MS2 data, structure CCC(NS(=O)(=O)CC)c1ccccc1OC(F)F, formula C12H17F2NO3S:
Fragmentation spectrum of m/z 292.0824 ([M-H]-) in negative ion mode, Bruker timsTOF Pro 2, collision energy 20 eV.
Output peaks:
| mz | INTENSITY | ion |
| ---: | ---: | ---: |
| 79.981 | 28 | H2NO2S- |
| 93.002 | 36 | C2H5O2S- |
| 93.036 | 188 |  |
| 108.013 | 999 | C2H6NO2S- |
| 133.066 | 44 | C9H9O- |
| 148.044 | 115 | C5H10NO2S- |
| 242.085 | 720 | C11H16NO3S- |
| 292.082 | 204 | C12H16F2NO3S- |
CCS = 158.0
